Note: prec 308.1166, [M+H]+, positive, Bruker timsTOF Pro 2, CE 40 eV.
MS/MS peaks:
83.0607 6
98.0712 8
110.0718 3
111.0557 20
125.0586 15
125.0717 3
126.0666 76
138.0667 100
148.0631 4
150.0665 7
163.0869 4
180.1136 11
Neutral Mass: 307.1088
Precursor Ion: C15H19ClN3O2+
Formula: C15H18ClN3O2
Smiles: CCC(CNc1nccn(C)c1=O)Oc1ccccc1Cl
